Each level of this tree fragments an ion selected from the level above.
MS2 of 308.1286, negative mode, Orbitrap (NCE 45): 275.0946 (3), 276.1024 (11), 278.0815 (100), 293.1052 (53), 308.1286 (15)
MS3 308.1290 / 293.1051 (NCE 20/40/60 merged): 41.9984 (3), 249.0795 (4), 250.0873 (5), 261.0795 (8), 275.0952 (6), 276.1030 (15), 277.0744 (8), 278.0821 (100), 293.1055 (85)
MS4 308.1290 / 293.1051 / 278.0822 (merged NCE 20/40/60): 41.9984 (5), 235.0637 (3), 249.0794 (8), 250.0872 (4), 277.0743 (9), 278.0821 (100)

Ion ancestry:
C19H18NO3-, minus CH3 gives C18H15NO3-, minus CH3 gives C17H12NO3-
1. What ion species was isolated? [M-H]-
2. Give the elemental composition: C19H19NO3
3. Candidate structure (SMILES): c1cc2c(=O)c(-c3c(C)cc(C)cc3C)c(O)[nH]c2cc1OC
